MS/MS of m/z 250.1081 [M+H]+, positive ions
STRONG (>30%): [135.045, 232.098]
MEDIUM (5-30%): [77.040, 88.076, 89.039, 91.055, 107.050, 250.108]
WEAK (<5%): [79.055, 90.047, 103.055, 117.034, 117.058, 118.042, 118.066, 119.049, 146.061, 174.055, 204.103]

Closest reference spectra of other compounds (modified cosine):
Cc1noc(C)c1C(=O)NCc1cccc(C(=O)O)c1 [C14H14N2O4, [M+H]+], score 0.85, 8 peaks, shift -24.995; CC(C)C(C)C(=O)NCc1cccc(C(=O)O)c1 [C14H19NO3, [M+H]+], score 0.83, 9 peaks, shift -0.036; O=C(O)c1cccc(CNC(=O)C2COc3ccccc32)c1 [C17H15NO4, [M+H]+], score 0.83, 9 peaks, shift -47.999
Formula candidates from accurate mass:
C13H15NO4 (+2.9 ppm), C8H16ClN5O2 (+6.3 ppm), C7H16N5O3P (+7.0 ppm), C13H16ClN3 (-9.8 ppm); 11 CHNOPSFCl formulas within 10 ppm
Formula:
C13H15NO4
Structural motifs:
carboxylic acid; amide; methoxy; benzene ring
Identify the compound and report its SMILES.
C(=O)(Cc1cccc(C(=O)O)c1)N1CC(OC)C1
MS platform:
Bruker timsTOF Pro 2
CE:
stepped 20/40/60 eV
Collision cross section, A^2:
217.9
